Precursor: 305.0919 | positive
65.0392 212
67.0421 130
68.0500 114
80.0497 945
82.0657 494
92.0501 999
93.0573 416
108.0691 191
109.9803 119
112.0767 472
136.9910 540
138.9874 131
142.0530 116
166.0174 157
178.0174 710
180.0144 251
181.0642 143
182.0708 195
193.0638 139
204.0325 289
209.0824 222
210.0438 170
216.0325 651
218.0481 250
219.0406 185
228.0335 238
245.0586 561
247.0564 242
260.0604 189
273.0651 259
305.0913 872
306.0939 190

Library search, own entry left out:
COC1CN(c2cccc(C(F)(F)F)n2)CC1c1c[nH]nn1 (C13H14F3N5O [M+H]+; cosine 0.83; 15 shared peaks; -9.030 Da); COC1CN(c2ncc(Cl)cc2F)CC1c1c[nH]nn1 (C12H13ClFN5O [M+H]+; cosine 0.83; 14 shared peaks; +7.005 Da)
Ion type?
[M+H]+
Neutral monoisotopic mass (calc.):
304.0839
Top-ranked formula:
C13H13ClN6O
Annotate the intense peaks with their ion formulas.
216.0325 C11H7ClN3+; 178.0174 C8H5ClN3+; 80.0497 C5H6N+
What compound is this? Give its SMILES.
COC1CN(c2ncc(C#N)cc2Cl)CC1c1c[nH]nn1
Instrument:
Bruker timsTOF Pro 2
Energy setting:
20/40/60 eV combined
CCS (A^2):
167.3
